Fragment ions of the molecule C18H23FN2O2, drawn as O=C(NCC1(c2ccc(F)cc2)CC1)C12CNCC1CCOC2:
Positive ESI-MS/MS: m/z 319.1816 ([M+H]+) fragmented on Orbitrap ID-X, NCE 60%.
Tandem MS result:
43.018;10[C2H3O+] 67.054;44[C5H7+] 68.049;32[C4H6N+] 69.070;19[C5H9+] 70.065;8[C4H8N+] 79.054;38[C6H7+] 80.049;8[C5H6N+] 81.070;19[C6H9+] 82.065;85[C5H8N+] 94.065;15[C6H8N+] 95.049;12[C6H7O+] 96.081;9[C6H10N+] 97.065;100[C6H9O+] 108.081;17[C7H10N+] 109.045;51[C7H6F+] 121.045;67[C8H6F+] 125.060;30[C7H9O2+] 126.091;46[C7H12NO+] 149.076;31[C10H10F+]
